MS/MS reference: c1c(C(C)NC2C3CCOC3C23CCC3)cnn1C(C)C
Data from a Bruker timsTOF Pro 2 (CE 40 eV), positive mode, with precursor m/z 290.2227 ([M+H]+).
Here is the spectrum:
<peaks>
(69.0448 100) (C3H5N2+)
(91.0535 44) (C7H7+)
(95.0488 13) (C6H7O+)
(95.0605 77) (C5H7N2+)
(97.0758 35) (C5H9N2+)
(137.0976 10) (C9H13O+)
(180.1389 10) (C11H18NO+)
</peaks>
Ion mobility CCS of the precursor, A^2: 176.6
